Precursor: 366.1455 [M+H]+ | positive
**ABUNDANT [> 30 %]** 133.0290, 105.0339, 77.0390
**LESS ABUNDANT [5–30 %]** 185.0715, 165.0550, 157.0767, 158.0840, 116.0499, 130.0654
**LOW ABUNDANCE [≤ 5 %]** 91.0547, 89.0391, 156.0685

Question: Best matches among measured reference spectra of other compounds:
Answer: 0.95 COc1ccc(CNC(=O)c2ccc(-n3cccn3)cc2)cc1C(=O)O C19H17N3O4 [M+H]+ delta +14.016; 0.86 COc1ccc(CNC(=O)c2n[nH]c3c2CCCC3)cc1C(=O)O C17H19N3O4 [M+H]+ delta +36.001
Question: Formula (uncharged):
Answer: C20H19N3O4
Question: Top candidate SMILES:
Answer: COc1ccc(CNC(=O)c2ccc(-n3nccc3C)cc2)cc1C(=O)O
Question: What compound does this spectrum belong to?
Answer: 2-methoxy-5-({[4-(5-methyl-1H-pyrazol-1-yl)phenyl]formamido}methyl)benzoic acid
Question: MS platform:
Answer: Bruker timsTOF Pro 2
Question: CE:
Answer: 60 eV
Question: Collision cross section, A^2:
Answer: 179.9
